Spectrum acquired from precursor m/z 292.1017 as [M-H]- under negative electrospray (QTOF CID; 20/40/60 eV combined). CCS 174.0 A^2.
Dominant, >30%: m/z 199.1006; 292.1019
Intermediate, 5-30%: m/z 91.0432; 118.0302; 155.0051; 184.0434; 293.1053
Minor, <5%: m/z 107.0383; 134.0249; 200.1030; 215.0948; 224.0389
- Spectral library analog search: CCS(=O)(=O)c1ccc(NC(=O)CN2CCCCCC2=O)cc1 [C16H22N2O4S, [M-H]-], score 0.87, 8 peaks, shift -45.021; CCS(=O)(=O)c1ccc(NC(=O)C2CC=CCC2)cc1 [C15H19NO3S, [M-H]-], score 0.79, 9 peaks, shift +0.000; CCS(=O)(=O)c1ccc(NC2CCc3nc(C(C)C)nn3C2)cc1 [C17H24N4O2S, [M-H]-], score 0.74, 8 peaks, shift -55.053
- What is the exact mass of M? 293.1086
- Formulas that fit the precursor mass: C9H18F3NO6 (+1.2 ppm), C15H19NO3S (+1.4 ppm), C12H20FNO4S (-2.5 ppm); 26 CHNOPSFCl formulas within 10 ppm
- Chemical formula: C15H19NO3S
- Which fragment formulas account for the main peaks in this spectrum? 224.0389 C10H10NO3S-; 199.1006 C13H13NO-; 184.0434 C8H10NO2S-; 155.0051 C6H5NO2S-; 118.0302 C7H4NO-; 107.0383 C6H5NO-; 91.0432 C6H5N-
- Does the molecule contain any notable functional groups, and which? amide, sulfone, benzene ring
- Annotation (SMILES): CCS(=O)(=O)c1ccc(NC(=O)CC2C=CCC2)cc1
